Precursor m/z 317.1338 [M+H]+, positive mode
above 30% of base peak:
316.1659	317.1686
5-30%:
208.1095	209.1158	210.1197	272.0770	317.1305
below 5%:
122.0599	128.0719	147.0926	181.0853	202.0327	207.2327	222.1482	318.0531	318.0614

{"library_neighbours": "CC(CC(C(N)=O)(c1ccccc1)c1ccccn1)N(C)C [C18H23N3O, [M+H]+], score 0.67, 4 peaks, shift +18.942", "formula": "C14H21FN2O3S", "fragments": "272.0770 C12H15FNO3S+", "groups": "amide; sulfonamide; benzene ring; aryl fluoride", "name": "3-(dimethylsulfamoyl)-N-[2-(4-fluoro-3-methylphenyl)ethyl]propanamide", "smiles": "Cc1cc(CCNC(=O)CCS(=O)(=O)N(C)C)ccc1F", "instrument": "Bruker timsTOF Pro 2", "collision_energy": "20 eV", "ccs": "241.0"}
